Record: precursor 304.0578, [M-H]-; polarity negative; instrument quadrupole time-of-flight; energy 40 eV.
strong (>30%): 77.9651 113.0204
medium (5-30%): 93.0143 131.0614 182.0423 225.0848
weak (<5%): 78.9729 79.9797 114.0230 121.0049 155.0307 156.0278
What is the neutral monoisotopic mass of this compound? 305.0646. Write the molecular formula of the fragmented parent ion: C11H12F2N3O3S-. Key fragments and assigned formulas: 225.0848 C11H11F2N2O-; 113.0204 C6H3F2-; 77.9651 NO2S-. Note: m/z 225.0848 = C11H11F2N2O-. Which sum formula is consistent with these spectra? C11H13F2N3O3S. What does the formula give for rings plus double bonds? 6. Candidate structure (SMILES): C1CN(S(N)(=O)=O)CCN1C(=O)c1ccc(F)c(F)c1.
